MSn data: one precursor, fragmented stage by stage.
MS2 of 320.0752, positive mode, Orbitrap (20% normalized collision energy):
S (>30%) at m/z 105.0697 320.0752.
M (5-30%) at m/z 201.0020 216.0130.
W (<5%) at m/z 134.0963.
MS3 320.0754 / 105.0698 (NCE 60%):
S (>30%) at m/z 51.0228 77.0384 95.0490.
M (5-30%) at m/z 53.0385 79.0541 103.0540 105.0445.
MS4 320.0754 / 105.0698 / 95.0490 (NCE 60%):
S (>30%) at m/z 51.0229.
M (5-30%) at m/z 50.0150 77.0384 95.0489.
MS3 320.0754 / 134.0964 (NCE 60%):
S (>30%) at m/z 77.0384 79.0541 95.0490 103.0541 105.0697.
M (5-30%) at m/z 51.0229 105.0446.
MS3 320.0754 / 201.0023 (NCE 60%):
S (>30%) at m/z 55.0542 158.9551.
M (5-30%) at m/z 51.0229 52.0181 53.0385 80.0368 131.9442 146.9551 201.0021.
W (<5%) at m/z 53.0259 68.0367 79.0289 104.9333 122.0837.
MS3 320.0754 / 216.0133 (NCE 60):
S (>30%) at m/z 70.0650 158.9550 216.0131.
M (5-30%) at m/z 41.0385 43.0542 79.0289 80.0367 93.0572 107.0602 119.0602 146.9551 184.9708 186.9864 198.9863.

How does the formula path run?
C15H19BrN3+, minus C7H10BrN3 gives C8H9+
C15H19BrN3+, minus C6H7BrN2 gives C9H12N+
C15H19BrN3+, minus C8H9N gives C7H10BrN2+
C15H19BrN3+, minus C8H8 gives C7H11BrN3+
Question: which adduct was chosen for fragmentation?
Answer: [M+H]+
Question: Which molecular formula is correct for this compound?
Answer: C15H18BrN3
Question: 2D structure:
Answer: CC(c1ccccc1)N1CC(Cn2cc(Br)cn2)C1
